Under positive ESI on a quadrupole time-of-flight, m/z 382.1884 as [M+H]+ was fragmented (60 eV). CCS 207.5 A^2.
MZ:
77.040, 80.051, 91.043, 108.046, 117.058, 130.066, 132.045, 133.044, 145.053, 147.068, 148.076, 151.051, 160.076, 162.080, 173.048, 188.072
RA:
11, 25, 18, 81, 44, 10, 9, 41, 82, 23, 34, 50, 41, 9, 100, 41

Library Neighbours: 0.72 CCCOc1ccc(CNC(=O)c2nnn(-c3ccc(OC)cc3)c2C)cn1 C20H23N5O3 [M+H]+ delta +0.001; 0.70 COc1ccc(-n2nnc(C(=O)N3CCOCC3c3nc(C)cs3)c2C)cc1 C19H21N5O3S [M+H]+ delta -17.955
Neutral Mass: 381.1801
Formula: C20H23N5O3
Diagnostic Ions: 77.040 = phenyl
Smiles: c1(OC(C)C)ccc(CNC(=O)c2nnn(-c3ccc(OC)cc3)c2C)cn1
Name: 1-(4-methoxyphenyl)-5-methyl-N-{[6-(propan-2-yloxy)pyridin-3-yl]methyl}-1H-1,2,3-triazole-4-carboxamide
